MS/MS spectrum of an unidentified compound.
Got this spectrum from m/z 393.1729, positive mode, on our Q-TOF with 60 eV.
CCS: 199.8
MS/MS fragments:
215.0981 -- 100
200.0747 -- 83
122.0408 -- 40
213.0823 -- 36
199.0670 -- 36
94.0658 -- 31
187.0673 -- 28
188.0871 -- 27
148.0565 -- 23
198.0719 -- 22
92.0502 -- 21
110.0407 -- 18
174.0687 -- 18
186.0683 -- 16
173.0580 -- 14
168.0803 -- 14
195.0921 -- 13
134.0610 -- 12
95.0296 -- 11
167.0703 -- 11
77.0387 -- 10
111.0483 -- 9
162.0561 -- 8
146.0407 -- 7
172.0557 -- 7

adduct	[M+H]+
formula	C22H21FN4O2
smiles	CC(=O)Nc1cccc(C(=O)NC2CCCc3c2cnn3-c2ccccc2F)c1
